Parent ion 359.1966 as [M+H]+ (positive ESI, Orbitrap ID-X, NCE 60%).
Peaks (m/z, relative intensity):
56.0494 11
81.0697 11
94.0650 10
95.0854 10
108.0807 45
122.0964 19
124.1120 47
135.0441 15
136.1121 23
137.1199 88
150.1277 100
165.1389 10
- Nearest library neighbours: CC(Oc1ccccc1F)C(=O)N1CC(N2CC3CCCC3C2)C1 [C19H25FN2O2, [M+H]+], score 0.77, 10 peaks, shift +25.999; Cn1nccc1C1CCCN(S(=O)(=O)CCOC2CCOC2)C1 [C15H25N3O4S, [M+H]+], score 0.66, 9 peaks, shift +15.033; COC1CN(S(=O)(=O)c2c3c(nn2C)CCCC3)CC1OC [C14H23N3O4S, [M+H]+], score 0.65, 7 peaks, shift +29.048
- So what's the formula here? C20H26N2O4
- Assign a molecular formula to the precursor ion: C20H27N2O4+
- Major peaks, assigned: 150.1277 C10H16N+, 137.1199 C9H15N+, 136.1121 C9H14N+, 135.0441 C8H7O2+, 124.1120 C8H14N+, 122.0964 C8H12N+, 108.0807 C7H10N+, 81.0697 C6H9+
- From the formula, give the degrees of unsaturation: 9
- What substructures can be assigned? amide, tertiary amine, benzene ring, pyrrolidine
- Give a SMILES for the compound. CC(Oc1ccc2c(c1)OCO2)C(=O)N1CC(N2CC3CCCC3C2)C1
